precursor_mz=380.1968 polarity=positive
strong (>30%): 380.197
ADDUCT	[M+H]+
NEUTRAL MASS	379.1896
FORMULA	C22H25N3O3
INSTRUMENT	Orbitrap ID-X
COLLISION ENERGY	NCE 20
